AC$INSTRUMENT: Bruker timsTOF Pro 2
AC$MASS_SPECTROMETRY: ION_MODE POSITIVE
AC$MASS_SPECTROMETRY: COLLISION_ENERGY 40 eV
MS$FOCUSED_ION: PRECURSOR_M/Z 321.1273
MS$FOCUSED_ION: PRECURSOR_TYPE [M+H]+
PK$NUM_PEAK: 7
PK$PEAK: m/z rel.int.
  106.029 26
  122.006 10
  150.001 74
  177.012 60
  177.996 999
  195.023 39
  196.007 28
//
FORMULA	C16H20N2O3S
SMILES	CC(C)N(C(=O)c1csc(-c2ccoc2)n1)C1CCOCC1
